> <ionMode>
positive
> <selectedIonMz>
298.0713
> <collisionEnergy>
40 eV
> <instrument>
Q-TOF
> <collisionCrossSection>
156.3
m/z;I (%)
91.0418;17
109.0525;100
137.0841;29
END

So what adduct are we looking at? [M+H]+
Formula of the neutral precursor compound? C14H13F2NO2S
What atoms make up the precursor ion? C14H14F2NO2S+
Give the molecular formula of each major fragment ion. 137.0841 C8H11NO+, 109.0525 C6H7NO+, 91.0418 C6H5N+
Loss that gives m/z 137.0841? C6H3F2OS
Sum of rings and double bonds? 8
Identify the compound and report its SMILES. CCOc1cccc(CS(=O)c2cc(F)ccc2F)n1
